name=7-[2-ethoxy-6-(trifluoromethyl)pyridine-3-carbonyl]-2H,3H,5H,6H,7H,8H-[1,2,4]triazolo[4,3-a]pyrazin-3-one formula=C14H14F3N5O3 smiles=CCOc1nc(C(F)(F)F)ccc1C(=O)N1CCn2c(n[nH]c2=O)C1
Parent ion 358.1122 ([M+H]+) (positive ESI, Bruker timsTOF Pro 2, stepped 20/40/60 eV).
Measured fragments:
strong, > 30 %	190.0119; 358.1127
medium, 5–30 %	114.0157; 141.0775; 142.0106; 162.0172; 218.0433
weak, ≤ 5 %	134.0221; 140.0695; 170.0063; 208.0217; 330.0802
